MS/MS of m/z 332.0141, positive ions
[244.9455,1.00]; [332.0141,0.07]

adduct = [M+H]+
formula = C12H14INO2
fragments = 244.9455 C8H6IO+
groups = amide; benzene ring; morpholine
smiles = Cc1ccc(C(=O)N2CCOCC2)cc1I
instrument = Orbitrap ID-X
collision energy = 30% (normalized)
